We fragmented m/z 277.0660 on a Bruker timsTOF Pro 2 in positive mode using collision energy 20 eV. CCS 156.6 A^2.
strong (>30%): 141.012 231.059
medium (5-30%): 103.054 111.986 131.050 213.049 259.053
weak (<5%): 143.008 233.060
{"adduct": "[M+H]+", "neutral_mass": "276.0569", "precursor_ion": "C13H13N2O3S+", "fragments": "259.053 C13H11N2O2S+, 231.059 C12H11N2OS+, 213.049 C12H9N2S+, 141.012 C5H5N2OS+, 131.050 C9H7O+, 111.986 C4H2NOS+, 103.054 C8H7+", "formula": "C13H12N2O3S", "smiles": "O=C(NCC(C(=O)O)c1ccccc1)c1cscn1"}
